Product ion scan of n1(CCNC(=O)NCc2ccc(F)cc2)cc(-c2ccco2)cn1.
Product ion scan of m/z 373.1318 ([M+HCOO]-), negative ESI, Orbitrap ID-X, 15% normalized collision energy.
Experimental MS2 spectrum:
DOMINANT: 44.9979 | INTERMEDIATE: 133.0408 [C7H5N2O-],327.1271 [C17H16FN4O2-] | MINOR: 373.1340
